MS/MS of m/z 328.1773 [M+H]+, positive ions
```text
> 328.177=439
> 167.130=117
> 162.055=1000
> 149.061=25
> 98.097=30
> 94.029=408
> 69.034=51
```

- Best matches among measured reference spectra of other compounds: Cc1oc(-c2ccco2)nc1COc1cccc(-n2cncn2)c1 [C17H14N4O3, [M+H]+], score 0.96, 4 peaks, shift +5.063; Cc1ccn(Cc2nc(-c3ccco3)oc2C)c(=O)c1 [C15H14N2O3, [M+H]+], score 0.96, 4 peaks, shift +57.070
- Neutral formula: C17H21N5O2
- Precursor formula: C17H22N5O2+
- Functional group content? tertiary amine; piperidine; furan
- Connectivity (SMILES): Cc1oc(-c2ccco2)nc1CN1CCCC(Cn2cncn2)C1
- Instrument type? Bruker timsTOF Pro 2
- Which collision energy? stepped 20/40/60 eV
- CCS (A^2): 175.5
